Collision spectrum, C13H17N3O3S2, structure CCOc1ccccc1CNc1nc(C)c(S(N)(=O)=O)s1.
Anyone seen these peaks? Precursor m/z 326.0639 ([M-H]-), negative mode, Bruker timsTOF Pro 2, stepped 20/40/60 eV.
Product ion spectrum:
ms2 = [(61.971, 32), (63.962, 26), (77.966, 62), (79.981, 981), (126.997, 48), (175.087, 32), (190.983, 89), (247.091, 38), (326.064, 999)]
